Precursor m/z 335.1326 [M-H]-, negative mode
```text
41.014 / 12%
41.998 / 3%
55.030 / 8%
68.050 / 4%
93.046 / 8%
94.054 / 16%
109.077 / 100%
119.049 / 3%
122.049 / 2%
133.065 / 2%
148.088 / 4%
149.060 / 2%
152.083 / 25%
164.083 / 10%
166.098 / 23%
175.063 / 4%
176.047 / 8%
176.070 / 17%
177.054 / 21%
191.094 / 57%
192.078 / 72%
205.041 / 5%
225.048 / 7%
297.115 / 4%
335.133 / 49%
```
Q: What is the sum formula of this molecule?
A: C16H18F2N4O2
Q: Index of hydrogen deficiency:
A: 9
Q: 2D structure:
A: c1(CC)nc(N)n(CC(=O)NCc2ccc(F)cc2F)c(=O)c1C
Q: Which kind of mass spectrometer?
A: Orbitrap ID-X, MSn scans merged into one pseudo-MS2
Q: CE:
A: NCE 20/30/40/60 merged
